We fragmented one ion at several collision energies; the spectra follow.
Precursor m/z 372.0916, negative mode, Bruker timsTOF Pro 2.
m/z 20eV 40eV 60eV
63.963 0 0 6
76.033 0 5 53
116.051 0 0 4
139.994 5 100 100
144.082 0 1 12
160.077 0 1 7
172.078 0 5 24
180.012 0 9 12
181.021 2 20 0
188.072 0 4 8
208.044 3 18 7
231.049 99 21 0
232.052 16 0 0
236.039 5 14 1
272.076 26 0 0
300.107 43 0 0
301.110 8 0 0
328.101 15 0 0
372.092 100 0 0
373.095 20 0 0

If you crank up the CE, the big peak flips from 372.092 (C19H18NO5S-) to 139.994 (C6H4O2S-).
- Which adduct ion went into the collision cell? [M-H]-
- Annotate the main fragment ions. 328.101 C18H18NO3S-; 300.107 C17H18NO2S-; 272.076 C15H14NO2S-; 236.039 C11H10NO3S-; 231.049 C13H11O2S-; 208.044 C10H10NO2S-; 181.021 C8H7NO2S-; 180.012 C8H6NO2S-
- Elemental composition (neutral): C19H19NO5S
- Structure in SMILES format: O=C(O)C1CCCN1C(=O)c1ccc(S(=O)(=O)Cc2ccccc2)cc1
